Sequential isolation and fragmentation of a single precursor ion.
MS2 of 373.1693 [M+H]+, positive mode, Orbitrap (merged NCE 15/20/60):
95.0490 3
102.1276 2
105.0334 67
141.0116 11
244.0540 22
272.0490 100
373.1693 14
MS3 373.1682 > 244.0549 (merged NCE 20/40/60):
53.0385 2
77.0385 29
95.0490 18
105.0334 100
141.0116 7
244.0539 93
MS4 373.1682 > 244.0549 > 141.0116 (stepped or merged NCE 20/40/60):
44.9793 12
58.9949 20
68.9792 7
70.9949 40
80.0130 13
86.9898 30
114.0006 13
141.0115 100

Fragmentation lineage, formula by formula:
C19H25N4O2S+ -(C7H15NO)-> C12H10N3OS+
Formula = C19H24N4O2S
Smiles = CC(C)N(C(=O)CSc1ccc(NC(=O)c2ccccc2)nn1)C(C)C
